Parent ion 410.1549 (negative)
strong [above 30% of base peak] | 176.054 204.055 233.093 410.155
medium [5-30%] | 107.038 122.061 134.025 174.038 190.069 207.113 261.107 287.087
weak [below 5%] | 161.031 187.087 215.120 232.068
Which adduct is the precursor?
[M-H]-
Based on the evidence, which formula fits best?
C22H25N3O3S
Structure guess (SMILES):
C(=O)(CN(CC)C(=O)c1sc2nc(C)cc(C)c2c1C)Nc1cccc(OC)c1
Instrument:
Bruker timsTOF Pro 2
Energy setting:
stepped 20/40/60 eV
CCS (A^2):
202.2
